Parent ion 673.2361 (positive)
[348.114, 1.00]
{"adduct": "[2M+Na]+", "neutral_mass": "325.1238", "formula": "C15H17F2N3O3", "precursor_ion": "C30H34F4N6NaO6+", "rdbe": "8", "instrument": "Bruker timsTOF Pro 2", "collision_energy": "stepped 20/40/60 eV", "ccs": "231.7"}
